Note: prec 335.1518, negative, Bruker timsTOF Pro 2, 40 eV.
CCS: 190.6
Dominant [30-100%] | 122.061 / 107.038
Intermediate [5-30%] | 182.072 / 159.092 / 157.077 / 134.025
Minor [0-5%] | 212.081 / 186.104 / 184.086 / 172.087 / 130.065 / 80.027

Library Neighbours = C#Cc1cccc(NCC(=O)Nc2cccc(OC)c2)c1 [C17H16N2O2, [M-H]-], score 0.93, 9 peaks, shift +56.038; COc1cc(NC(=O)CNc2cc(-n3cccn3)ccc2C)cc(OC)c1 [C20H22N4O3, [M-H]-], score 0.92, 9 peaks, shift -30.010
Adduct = [M-H]-
Candidate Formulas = C19H20N4O2 (+1.3 ppm), C15H28O6S (-4.7 ppm), C14H26FN2O4P (-7.0 ppm), C17H19F3N4 (+8.6 ppm), C16H30ClO3P (-9.0 ppm); 45 CHNOPSFCl formulas within 10 ppm
Formula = C19H20N4O2
Smiles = COc1cccc(NC(=O)CNc2cc(-n3cccn3)ccc2C)c1
